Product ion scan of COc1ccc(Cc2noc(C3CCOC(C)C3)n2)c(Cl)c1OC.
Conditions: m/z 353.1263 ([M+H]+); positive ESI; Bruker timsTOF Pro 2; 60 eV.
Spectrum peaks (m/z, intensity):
BEGIN PEAKS
185.0367 453 <C9H10ClO2+>
181.0169 218
177.0662 849
149.0713 487 <C8H9N2O+>
141.0108 656 <C7H6ClO+>
135.0447 328 <C8H7O2+>
122.0610 386 <C7H8NO+>
107.0499 999 <C7H7O+>
END PEAKS
Collision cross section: 176.5
